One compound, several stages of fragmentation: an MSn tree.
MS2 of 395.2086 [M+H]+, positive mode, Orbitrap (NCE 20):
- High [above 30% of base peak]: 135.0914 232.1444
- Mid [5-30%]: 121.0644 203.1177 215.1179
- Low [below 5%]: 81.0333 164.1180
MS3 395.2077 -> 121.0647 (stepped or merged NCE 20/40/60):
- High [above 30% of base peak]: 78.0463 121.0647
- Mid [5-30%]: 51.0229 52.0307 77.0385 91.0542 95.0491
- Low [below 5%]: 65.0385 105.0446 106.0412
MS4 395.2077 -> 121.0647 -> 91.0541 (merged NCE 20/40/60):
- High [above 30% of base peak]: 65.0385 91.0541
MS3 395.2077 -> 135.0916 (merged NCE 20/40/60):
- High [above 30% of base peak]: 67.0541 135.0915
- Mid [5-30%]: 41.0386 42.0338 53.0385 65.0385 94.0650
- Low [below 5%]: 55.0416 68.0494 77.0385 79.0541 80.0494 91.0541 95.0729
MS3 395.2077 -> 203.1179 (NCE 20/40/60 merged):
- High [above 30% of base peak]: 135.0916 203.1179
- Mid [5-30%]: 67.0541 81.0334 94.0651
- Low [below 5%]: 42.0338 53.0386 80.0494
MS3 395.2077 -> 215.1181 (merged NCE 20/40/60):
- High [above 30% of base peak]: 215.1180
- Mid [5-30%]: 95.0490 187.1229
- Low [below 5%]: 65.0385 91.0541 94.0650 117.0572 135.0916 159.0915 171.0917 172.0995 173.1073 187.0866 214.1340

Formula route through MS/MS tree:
C22H27N4O3+ -(C14H18N4O2)-> C8H9O+ -(CH2O)-> C7H7+
C22H27N4O3+ -(C14H16N2O3)-> C8H11N2+
C22H27N4O3+ -(C10H12N2O2)-> C12H15N2O+
C22H27N4O3+ -(C9H12N2O2)-> C13H15N2O+
Formula: C22H26N4O3
Smiles: COc1ccc(CNC(=O)N(Cc2ccco2)Cc2nn(C)c3c2CCC3)cc1
